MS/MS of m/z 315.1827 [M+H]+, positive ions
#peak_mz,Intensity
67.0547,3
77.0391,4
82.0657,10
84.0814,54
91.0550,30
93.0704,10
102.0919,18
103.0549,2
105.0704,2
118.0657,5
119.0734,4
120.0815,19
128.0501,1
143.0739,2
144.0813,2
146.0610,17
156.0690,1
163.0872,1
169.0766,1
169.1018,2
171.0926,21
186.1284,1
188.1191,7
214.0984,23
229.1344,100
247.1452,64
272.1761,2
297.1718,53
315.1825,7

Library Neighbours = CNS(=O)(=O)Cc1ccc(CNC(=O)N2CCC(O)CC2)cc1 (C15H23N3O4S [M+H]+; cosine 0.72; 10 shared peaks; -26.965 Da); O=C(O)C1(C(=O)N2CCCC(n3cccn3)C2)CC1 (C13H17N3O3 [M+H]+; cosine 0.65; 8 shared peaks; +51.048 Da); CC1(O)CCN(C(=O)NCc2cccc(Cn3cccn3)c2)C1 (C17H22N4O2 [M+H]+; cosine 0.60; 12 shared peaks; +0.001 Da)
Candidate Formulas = C8H24FN8O2P (+3.3 ppm), C17H22N4O2 (+3.7 ppm), C12H28FN2O4P (-5.2 ppm), C12H23ClN8 (+6.4 ppm); 26 CHNOPSFCl formulas within 10 ppm
Formula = C17H22N4O2
Fragments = 247.1452 C14H19N2O2+; 229.1344 C14H17N2O+; 84.0814 C5H10N+
Smiles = O=C(NCc1ccc(Cn2cccn2)cc1)NCC1(O)CCC1
Instrument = Bruker timsTOF Pro 2
Collision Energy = stepped 20/40/60 eV
Ccs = 167.4
